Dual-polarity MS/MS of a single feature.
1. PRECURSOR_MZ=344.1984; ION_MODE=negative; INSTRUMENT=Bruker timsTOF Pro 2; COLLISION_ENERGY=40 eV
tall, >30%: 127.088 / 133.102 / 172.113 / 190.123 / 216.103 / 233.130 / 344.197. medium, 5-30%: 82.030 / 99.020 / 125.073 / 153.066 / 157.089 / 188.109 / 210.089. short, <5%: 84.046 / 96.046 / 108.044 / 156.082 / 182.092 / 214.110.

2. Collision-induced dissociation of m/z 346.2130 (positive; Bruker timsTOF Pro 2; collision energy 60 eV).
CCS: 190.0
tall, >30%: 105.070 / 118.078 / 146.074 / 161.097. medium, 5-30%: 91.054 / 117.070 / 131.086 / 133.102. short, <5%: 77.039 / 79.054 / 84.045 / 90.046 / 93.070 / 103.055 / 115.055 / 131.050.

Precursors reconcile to 345.2057 from 344.1984 as [M-H]-, 345.2057 from 346.2130 as [M+H]+.
FORMULA: C19H27N3O3
FRAGMENTS: from the [M+H]+ precursor, 161.097 C11H13O+; 133.102 C10H13+; 131.086 C10H11+; 118.078 C9H10+; 117.070 C9H9+
SMILES: C1CC(=O)NCCC1NC(=O)CNC(=O)c1ccc(C(C)(C)C)cc1
NAME: 2-[(4-tert-butylphenyl)formamido]-N-(7-oxoazepan-4-yl)acetamide
